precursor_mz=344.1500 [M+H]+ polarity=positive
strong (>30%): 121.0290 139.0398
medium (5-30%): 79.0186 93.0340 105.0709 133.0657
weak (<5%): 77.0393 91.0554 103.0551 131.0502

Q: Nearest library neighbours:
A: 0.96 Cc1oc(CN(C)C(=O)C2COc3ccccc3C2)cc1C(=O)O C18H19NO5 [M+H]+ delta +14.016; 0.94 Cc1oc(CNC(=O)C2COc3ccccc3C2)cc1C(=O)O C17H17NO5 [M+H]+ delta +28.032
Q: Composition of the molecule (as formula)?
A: C19H21NO5
Q: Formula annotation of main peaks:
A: 139.0398 C7H7O3+; 133.0657 C9H9O+; 121.0290 C7H5O2+; 105.0709 C8H9+; 79.0186 C5H3O+
Q: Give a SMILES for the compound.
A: Cc1oc(CN(C)C(=O)CC2CCOc3ccccc32)cc1C(=O)O
Q: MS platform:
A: Bruker timsTOF Pro 2
Q: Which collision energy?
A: 60 eV
Q: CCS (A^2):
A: 256.0
